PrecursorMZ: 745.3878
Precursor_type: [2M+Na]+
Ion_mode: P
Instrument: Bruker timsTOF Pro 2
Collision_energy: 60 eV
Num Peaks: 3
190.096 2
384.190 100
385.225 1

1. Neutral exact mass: 361.2002
2. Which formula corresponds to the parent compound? C19H27N3O4
3. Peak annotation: 384.190 C19H27N3NaO4+
4. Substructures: amide, methoxy, benzene ring, piperidine
5. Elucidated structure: COc1ccc(NC(=O)C2CCN(C(=O)C(C)C)CC2)cc1NC(C)=O
6. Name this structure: N-(3-acetamido-4-methoxyphenyl)-1-(2-methylpropanoyl)piperidine-4-carboxamide
